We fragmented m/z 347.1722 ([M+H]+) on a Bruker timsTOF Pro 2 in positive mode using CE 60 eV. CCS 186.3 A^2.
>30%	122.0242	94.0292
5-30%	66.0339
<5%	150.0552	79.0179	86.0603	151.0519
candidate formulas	C17H22N4O4 (+2.4 ppm), C11H24F2N4O6 (-4.2 ppm), C12H23ClN8O2 (+4.8 ppm), C8H21F3N10S (+7.4 ppm); 52 CHNOPSFCl formulas within 10 ppm
formula	C17H22N4O4
precursor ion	C17H23N4O4+
groups	amide; pyridine; morpholine
smiles	CCOc1ccc(C(=O)N2CCOC(c3nnc(C(C)C)o3)C2)cn1
name	4-(6-ethoxypyridine-3-carbonyl)-2-[5-(propan-2-yl)-1,3,4-oxadiazol-2-yl]morpholine
